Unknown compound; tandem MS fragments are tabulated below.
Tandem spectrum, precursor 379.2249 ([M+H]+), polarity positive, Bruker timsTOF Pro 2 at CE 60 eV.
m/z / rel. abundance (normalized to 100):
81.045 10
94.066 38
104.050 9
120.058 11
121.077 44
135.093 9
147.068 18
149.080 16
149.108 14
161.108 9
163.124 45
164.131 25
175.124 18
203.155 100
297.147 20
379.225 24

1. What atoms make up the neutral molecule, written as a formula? C21H26N6O
2. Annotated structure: Cc1n[nH]c2ncc(NC(=O)C3CCn4c(cnc4C4CCCCC4)C3)cc12
